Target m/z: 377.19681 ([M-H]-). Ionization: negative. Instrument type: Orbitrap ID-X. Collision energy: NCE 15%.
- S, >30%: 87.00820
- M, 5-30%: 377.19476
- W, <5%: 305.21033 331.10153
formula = C21H30O6
fragments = 87.00820 C3H3O3-
rdbe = 7
smiles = C1CCC2C(C=C(C)C3CC(CC)OC4(OC(=O)C(C)(O)OC4=O)C32C)C1
